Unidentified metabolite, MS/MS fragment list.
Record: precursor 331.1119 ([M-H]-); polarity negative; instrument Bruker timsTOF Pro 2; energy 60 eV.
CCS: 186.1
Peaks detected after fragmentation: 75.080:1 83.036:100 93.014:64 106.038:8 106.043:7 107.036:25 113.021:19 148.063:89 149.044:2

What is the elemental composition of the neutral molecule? C15H14F2N6O
Translate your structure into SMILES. Cc1cc(NCCNC(=O)c2ccc(F)cc2F)n2ncnc2n1
Name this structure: 2,4-difluoro-N-[2-({5-methyl-[1,2,4]triazolo[1,5-a]pyrimidin-7-yl}amino)ethyl]benzamide
